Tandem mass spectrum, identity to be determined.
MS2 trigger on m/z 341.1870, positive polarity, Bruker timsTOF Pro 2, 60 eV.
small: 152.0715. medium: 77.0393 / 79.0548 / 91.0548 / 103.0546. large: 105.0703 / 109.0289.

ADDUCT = [M+H]+
FORMULA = C20H24N2O3
SMILES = Cc1ccc(C(=O)N2CCN(C(=O)CC(C)c3ccccc3)CC2)o1
